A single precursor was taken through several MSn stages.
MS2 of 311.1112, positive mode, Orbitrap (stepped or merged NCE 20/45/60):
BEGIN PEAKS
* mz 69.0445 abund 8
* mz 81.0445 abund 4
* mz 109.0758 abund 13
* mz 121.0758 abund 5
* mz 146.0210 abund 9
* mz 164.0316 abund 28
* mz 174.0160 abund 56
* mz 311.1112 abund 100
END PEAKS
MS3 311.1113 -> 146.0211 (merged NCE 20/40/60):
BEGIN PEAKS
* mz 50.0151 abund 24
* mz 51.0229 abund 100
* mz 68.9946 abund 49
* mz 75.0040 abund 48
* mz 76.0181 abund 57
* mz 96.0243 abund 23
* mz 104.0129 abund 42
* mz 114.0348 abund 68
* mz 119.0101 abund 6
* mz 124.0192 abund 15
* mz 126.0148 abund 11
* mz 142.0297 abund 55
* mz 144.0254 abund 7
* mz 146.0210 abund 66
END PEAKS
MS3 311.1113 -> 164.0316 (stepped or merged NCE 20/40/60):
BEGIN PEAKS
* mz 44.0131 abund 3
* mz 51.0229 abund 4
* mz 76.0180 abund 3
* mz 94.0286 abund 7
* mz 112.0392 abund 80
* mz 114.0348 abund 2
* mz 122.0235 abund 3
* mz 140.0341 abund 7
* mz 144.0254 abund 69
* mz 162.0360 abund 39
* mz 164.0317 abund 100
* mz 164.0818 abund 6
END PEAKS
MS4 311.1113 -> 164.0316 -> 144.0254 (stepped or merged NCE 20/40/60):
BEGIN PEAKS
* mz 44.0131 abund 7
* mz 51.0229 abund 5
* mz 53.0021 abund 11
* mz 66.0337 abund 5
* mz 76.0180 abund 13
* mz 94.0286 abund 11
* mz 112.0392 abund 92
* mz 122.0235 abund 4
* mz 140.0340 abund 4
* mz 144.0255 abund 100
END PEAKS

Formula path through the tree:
C14H14F3N4O+ -(C8H11N3O)-> C6H3F3N+
- How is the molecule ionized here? [M+H]+
- Empirical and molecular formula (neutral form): C14H13F3N4O
- Predicted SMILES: O=C(c1ccc(C(F)(F)F)nc1)N1CC(Cn2ccnc2)C1
